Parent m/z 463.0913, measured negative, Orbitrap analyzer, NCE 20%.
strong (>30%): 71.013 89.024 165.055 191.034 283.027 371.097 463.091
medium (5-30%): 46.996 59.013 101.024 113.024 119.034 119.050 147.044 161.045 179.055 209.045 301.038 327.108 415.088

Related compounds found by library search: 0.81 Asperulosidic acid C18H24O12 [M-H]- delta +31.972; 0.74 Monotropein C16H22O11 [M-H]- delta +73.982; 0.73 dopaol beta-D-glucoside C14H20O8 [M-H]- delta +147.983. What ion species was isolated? [M-H]-. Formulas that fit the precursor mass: C18H24O12S (-0.6 ppm), C13H18F5N6O5P (-2.3 ppm), C17H22F2N4O5S2 (-3.0 ppm), C24H13FN8S (+3.8 ppm), C20H26Cl2O8 (-4.1 ppm); 203 CHNOPSFCl formulas within 5 ppm. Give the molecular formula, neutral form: C18H24O12S. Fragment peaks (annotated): 371.097 C16H19O10-, 283.027 C12H11O6S-, 191.034 C10H7O4-, 165.055 C9H9O3-, 89.024 C3H5O3-. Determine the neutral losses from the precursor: C6H12O6 (a hexose) to 283.027. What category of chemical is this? Lipids and lipid-like molecules / Prenol lipids. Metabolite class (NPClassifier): Terpenoids > Monoterpenoids > Iridoids monoterpenoids. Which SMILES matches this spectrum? CSC(=O)OCC1=CC(O)C2C(C(=O)O)=COC(OC3OC(CO)C(O)C(O)C3O)C12. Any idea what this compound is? paederosidic acid. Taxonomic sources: Paederia scandens, Paederia foetida, Saprosma scortechinii.
